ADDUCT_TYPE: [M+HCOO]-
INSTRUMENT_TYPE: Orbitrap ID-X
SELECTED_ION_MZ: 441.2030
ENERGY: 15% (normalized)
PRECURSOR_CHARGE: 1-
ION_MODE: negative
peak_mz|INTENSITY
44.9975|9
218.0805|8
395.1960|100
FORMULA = C23H28N2O4
FRAGMENTS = 395.1960 C23H27N2O4-, 44.9975 CHO2-
GROUPS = ester, amide, methoxy, benzene ring
SMILES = c1(C(C)(C)C)ccc(C(=O)NC(Cc2ccccc2)C(=O)NCC(=O)OC)cc1
NAME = methyl N-((4-tert-butylphenyl)carbonyl)phenylalanylglycinate
